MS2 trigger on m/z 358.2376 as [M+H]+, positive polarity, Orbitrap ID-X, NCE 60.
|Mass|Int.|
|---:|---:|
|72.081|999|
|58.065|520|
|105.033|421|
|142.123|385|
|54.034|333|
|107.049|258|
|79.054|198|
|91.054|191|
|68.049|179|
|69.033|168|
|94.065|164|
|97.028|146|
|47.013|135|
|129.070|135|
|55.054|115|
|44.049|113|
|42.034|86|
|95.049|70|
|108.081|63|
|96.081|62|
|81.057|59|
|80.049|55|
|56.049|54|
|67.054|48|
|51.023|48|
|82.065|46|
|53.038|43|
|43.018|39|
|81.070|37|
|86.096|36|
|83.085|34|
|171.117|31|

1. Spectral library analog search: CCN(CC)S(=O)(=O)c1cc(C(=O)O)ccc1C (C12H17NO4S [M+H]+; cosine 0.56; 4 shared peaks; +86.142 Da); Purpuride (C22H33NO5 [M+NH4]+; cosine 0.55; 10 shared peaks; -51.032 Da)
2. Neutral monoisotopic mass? 357.2304
3. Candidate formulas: C22H31NO3 (-0.2 ppm), C20H33F2NS (+0.4 ppm), C17H32ClN5O (+2.2 ppm), C17H31F4NO2 (+3.4 ppm); 12 CHNOPSFCl formulas within 5 ppm
4. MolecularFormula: C22H31NO3
5. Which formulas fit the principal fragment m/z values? 142.123 C8H16NO+; 107.049 C7H7O+; 105.033 C7H5O+; 91.054 C7H7+; 79.054 C6H7+; 72.081 C4H10N+; 58.065 C3H8N+; 54.034 C3H4N+
6. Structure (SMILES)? CCN(CC)CC#CCOC(=O)C(O)(c1ccccc1)C1CCCCC1
7. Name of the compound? oxybutynin
